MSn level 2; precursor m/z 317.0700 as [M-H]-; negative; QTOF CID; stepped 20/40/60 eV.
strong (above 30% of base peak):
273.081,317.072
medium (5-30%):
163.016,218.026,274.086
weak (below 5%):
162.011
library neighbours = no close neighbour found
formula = C16H15ClN2O3
fragments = 273.081 C15H14ClN2O-; 162.011 C9H5ClN-
smiles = O=C(O)C1CCCN(C(=O)c2ccc3ccc(Cl)cc3n2)C1
